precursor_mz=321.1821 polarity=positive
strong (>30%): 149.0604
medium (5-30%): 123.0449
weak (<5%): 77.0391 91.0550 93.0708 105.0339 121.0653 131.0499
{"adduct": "[M+H]+", "formula": "C17H24N2O4", "groups": "amide; methoxy; tertiary amine; benzene ring; pyrrolidine", "smiles": "CNC(=O)C1(COC)CCCN1Cc1ccc2c(c1)OCCO2", "instrument": "Bruker timsTOF Pro 2", "collision_energy": "40 eV"}
